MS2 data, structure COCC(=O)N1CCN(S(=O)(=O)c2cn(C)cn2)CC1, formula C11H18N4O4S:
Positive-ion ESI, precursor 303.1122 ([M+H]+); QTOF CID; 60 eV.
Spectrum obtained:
M/Z,abundance,ion
81.0451,1.00,C4H5N2+
95.0609,0.77,C5H7N2+
83.0609,0.66,C4H7N2+
82.0528,0.64,C4H6N2+
97.0765,0.30,C5H9N2+
96.0682,0.30,C5H8N2+
68.0499,0.23,C4H6N+
85.0764,0.12,C4H9N2+
Collision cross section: 158.3
